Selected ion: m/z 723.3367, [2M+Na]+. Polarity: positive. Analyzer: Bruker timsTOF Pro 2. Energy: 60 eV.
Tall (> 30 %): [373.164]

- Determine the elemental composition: C20H22N4O2
- What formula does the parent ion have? C40H44N8NaO4+
- Which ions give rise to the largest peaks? 373.164 C20H22N4NaO2+
